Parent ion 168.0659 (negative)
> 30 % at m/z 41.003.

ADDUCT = [M-H]-
FORMULA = C8H11NO3
SMILES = c1c(C(C)CC)noc1C(=O)O
INSTRUMENT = Orbitrap ID-X
COLLISION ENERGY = NCE 20
